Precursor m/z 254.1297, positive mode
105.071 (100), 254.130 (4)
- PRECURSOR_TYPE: [M+H]+
- what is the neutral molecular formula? C15H15N3O
- Major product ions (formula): 105.071 C8H9+
- What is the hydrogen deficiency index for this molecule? 10
- Structural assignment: C=C(C)c1nc(C#N)c(NCc2ccc(C)cc2)o1
- Exam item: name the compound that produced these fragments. 5-{[(4-methylphenyl)methyl]amino}-2-(prop-1-en-2-yl)-1,3-oxazole-4-carbonitrile
- Instrument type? Bruker timsTOF Pro 2
- Collision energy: 20 eV
